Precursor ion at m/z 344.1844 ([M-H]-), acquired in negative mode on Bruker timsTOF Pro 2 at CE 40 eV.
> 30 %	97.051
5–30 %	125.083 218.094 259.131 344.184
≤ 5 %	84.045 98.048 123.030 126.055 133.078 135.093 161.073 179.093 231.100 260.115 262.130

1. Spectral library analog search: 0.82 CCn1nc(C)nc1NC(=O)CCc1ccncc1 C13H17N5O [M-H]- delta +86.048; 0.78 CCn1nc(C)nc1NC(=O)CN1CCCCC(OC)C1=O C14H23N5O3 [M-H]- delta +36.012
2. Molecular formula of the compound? C16H23N7O2
3. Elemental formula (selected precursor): C16H22N7O2-
4. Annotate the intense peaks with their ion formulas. 218.094 C11H12N3O2-; 125.083 C5H9N4-; 97.051 C3H5N4-
5. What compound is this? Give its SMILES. CN1C(=O)CCC(C(=O)Nc2nc(C)nn2CC)C1c1nccn1C
